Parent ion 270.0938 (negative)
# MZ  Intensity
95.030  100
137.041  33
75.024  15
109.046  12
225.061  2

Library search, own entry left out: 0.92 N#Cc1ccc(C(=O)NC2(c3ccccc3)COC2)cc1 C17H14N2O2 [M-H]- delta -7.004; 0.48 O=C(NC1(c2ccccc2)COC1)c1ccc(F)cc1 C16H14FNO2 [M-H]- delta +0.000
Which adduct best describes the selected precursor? [M-H]-
So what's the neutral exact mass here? 271.1009
Possible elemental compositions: C7H16F2N5O2P (+0.4 ppm), C16H14FNO2 (+0.8 ppm), C10H20Cl2FN3 (-2.8 ppm), C13H15F2NO3 (-3.4 ppm), C9H19FNO5P (+9.5 ppm); 26 CHNOPSFCl formulas within 10 ppm
Formula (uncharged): C16H14FNO2
In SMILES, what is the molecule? O=C(NC1(c2ccccc2)COC1)c1cccc(F)c1
Which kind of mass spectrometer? Bruker timsTOF Pro 2
Collision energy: 40 eV
